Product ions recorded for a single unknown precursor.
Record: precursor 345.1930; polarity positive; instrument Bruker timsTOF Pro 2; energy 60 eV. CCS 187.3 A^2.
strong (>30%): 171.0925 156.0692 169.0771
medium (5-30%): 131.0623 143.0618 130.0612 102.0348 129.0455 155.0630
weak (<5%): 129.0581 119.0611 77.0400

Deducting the [M+H]+ adduct from the precursor gives 345.1930 - 1.0073 = 344.1857 Da.
Mass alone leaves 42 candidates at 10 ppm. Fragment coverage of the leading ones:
C18H24N4O3 +2.6 ppm, 90%
C16H21FN8 -4.6 ppm, 85%
C23H24N2O -9.1 ppm, 85%
With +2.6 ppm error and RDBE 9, C18H24N4O3 fits the fragments better than the alternatives.
Interpreting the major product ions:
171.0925 C11H11N2+, loss of C7H14N2O3
169.0771 C11H9N2+, loss of C7H16N2O3
156.0692 C10H8N2+, loss of C8H17N2O3
155.0630 C10H7N2+, loss of C8H18N2O3
143.0618 C9H7N2+, loss of C9H18N2O3
131.0623 C8H7N2+, loss of C10H18N2O3
129.0581 C9H7N+, loss of C9H18N3O3
129.0455 C8H5N2+, loss of C10H20N2O3
102.0348 C7H4N+, loss of C11H21N3O3
The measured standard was 3-[(1-cyclopropyl-1H-1,3-benzodiazol-2-yl)methyl]-1-[(4-hydroxyoxan-4-yl)methyl]urea (C18H24N4O3), SMILES O=C(NCc1nc2ccccc2n1C1CC1)NCC1(O)CCOCC1.
